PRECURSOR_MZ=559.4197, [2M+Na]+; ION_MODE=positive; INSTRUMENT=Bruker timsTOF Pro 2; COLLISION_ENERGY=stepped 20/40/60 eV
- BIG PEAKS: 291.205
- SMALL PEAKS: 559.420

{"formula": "C15H28N2O2", "precursor_ion": "C30H56N4NaO4+"}
